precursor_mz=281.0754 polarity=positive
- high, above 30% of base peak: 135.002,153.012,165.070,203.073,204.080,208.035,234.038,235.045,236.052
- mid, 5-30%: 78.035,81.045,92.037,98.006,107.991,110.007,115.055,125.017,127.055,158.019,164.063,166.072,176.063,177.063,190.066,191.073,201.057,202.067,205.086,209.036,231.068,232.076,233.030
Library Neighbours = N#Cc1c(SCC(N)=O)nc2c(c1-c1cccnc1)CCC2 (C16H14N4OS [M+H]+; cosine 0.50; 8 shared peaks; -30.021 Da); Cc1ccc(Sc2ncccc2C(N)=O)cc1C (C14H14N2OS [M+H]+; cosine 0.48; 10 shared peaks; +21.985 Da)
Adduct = [M+H]+
Formula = C16H12N2OS
Smiles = NC(=O)c1cccnc1Sc1ccc2ccccc2c1
Instrument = Bruker timsTOF Pro 2
Collision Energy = 60 eV
Ccs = 162.6
